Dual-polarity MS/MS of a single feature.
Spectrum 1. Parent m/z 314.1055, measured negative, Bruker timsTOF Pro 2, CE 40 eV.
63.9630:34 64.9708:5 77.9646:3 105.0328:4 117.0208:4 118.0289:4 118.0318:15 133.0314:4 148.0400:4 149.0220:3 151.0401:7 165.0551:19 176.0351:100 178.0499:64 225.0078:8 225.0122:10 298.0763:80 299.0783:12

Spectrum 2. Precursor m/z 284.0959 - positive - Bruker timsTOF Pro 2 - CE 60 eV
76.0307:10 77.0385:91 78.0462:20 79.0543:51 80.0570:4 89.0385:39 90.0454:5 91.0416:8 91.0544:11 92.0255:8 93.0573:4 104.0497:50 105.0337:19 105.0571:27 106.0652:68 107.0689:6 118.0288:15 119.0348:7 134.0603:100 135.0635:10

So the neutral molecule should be 315.1128 from 314.1055 as [M-H]-; 315.1148 from 284.0959 as [M+H-CH3OH]+.
Question: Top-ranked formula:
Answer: C14H21NO5S
Question: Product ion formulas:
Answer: from the [M+H-CH3OH]+ precursor, 134.0603 C8H8NO+, 106.0652 C7H8N+, 104.0497 C7H6N+, 79.0543 C6H7+, 77.0385 C6H5+
Question: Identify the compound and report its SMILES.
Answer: CCCCS(=O)(=O)NCc1ccc(OC)c(C(=O)OC)c1
